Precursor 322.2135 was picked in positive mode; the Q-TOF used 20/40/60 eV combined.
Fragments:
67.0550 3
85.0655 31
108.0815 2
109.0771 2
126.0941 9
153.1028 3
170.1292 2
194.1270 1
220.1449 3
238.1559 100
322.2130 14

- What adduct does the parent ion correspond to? [M+H]+
- What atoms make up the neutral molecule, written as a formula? C17H27N3O3
- Identify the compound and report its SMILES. C1CCC(OCCN2CCC(c3noc(C4CC4)n3)CC2)OC1
- Identify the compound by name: 4-(5-cyclopropyl-1,2,4-oxadiazol-3-yl)-1-[2-(oxan-2-yloxy)ethyl]piperidine
